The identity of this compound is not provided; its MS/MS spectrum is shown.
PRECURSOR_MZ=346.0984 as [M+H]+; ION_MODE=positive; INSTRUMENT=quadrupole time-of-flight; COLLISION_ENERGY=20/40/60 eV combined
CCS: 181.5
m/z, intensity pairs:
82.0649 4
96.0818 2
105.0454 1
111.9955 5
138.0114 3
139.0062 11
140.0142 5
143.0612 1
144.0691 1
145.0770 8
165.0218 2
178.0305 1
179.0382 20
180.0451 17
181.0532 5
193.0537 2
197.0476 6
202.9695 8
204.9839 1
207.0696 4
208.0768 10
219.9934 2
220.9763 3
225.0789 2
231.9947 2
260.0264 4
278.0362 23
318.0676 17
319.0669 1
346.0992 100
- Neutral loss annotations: C2H4 (ethylene) to 318.0676
- Which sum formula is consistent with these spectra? C14H20ClN3O3S
- Candidate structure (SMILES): O=S(=O)(c1cnc(NCCCO)c(Cl)c1)N1CCCC2CC21
- State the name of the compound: 3-[(5-{2-azabicyclo[4.1.0]heptane-2-sulfonyl}-3-chloropyridin-2-yl)amino]propan-1-ol
